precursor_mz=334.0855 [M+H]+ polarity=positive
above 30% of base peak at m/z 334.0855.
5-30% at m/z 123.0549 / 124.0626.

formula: C15H15N3O4S
fragments: 124.0626 C6H8N2O+; 123.0549 C6H7N2O+
smiles: COc1ccc(NS(=O)(=O)c2ccc3c(c2)CC(=O)N3C)cn1
instrument: Orbitrap ID-X
collision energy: NCE 20
